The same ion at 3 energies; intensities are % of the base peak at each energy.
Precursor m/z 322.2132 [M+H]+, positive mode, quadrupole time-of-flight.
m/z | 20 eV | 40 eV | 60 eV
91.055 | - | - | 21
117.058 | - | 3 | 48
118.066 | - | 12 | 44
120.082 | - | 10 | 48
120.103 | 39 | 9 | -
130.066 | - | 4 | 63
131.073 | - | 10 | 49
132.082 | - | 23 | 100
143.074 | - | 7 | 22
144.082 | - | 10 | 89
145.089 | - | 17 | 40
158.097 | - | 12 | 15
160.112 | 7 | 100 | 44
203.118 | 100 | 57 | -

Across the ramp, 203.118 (C12H15N2O+) is the base peak at the low end and 132.082 (C9H10N+) at the high end.
Annotate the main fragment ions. 203.118 C12H15N2O+, 160.112 C11H14N+, 158.097 C11H12N+, 145.089 C10H11N+, 144.082 C10H10N+, 143.074 C10H9N+, 132.082 C9H10N+, 131.073 C9H9N+
Which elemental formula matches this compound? C17H27N3O3
Which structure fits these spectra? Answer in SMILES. COCCC(CO)NC(=O)NCC1CCN(C)c2ccccc21
